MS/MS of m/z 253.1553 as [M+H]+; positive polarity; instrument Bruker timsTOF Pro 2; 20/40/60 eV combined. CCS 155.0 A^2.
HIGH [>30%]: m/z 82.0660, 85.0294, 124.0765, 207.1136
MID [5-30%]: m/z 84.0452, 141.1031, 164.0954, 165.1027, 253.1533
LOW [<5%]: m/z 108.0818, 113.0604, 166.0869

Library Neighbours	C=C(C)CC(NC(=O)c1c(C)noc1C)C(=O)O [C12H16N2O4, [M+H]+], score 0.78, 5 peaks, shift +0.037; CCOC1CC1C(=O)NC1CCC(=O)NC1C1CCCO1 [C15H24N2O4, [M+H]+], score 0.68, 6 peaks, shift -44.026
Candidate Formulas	C13H20N2O3 (+2.5 ppm), C7H21N6O2P (+6.6 ppm), C11H17FN6 (-7.3 ppm), C13H20F4 (-8.3 ppm); 10 CHNOPSFCl formulas within 10 ppm
Formula	C13H20N2O3
Fragments	207.1136 C11H15N2O2+, 141.1031 C7H13N2O+, 124.0765 C7H10NO+, 85.0294 C4H5O2+, 82.0660 C5H8N+
Neutral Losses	C2H6O (ethanol) to 207.1136
Smiles	CCOC1CC1C(=O)NCCc1c(C)noc1C
